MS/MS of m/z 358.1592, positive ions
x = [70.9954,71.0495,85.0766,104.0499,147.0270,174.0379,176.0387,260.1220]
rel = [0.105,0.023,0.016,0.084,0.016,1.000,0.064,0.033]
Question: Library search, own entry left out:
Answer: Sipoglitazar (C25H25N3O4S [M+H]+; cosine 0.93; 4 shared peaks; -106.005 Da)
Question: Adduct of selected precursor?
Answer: [M+H]+
Question: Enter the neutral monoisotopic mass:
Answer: 357.1511
Question: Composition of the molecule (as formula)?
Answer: C19H23N3O2S
Question: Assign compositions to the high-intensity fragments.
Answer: 260.1220 C14H18N3S+, 174.0379 C10H8NS+, 104.0499 C7H6N+
Question: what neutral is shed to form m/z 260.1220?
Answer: C5H6O2
Question: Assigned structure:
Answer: O=C(C1CCCO1)N1CCN(Cc2csc(-c3ccccc3)n2)CC1
Question: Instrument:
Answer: Bruker timsTOF Pro 2
Question: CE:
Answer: 40 eV
Question: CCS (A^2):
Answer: 190.7
